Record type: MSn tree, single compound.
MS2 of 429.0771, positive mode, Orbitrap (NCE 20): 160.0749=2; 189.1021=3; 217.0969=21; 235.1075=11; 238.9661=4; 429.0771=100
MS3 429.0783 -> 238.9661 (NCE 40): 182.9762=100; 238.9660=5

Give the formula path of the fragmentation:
C22H19Cl2N2O3+ -(C11H14N2O)-> C11H5Cl2O2+
- Note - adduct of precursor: [M+H]+
- Identify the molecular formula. C22H18Cl2N2O3
- Structure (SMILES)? O=C(c1ccc(-c2c(Cl)cccc2Cl)o1)N1CC2CC(C1)c1cccc(=O)n1C2
